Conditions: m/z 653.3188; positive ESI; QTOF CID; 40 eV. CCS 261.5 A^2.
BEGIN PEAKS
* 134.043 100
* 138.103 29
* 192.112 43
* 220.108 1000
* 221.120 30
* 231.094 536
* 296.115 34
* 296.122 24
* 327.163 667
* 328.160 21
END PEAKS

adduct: [2M+H]+
formula: C15H20F2N4O2
rdbe: 7
groups: amide, lactam, pyrrolidine, pyrazole
smiles: Cc1c(C2C(C(=O)N3CCC(F)(F)C3)CC(=O)N2C)cnn1C
name: (4S,5S)-4-(3,3-difluoropyrrolidine-1-carbonyl)-5-(1,5-dimethyl-1H-pyrazol-4-yl)-1-methylpyrrolidin-2-one
